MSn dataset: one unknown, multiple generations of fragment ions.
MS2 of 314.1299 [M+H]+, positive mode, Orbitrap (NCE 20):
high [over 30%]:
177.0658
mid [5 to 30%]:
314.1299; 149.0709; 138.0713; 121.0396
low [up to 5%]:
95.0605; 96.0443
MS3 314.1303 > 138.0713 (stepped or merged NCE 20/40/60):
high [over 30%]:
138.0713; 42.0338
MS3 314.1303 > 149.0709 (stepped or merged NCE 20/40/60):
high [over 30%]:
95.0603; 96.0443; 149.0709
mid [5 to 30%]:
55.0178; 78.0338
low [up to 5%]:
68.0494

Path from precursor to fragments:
C17H17FN3O2+ -(C9H8N2O2)-> C8H9FN+
C17H17FN3O2+ -(C9H8FNO)-> C8H9N2O+
Empirical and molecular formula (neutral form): C17H16FN3O2. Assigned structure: CN1C(=O)CC(C(=O)Nc2ccncc2)C1c1ccc(F)cc1.
